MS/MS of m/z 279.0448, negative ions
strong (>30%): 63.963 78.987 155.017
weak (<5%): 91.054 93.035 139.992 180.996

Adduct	[M-H]-
Formula	C12H12N2O4S
Fragments	155.017 C7H7O2S-; 78.987 CH3O2S-; 63.963 O2S-
Rdbe	8
Smiles	Cc1cc(NC(=O)CS(=O)(=O)c2ccccc2)on1
Instrument	Bruker timsTOF Pro 2
Collision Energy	40 eV
Ccs	158.2
